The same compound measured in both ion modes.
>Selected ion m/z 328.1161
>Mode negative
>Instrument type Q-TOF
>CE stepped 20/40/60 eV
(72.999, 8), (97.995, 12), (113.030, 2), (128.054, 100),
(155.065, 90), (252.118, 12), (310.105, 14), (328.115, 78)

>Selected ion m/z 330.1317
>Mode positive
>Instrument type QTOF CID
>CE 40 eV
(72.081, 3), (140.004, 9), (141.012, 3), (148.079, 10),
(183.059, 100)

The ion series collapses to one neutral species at 329.1234 from 328.1161 as [M-H]-, 329.1244 from 330.1317 as [M+H]+.
Question: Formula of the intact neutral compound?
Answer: C14H23N3O2S2
Question: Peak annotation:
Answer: from the [M-H]- precursor, 310.105 C14H20N3OS2-, 252.118 C12H18N3OS-, 155.065 C7H11N2S-, 128.054 C6H10NS-, 97.995 C3H2N2S-
Question: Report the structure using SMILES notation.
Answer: N1(C(=O)Nc2ncc(CC(C)C)s2)CCS(=O)C(C)(C)C1
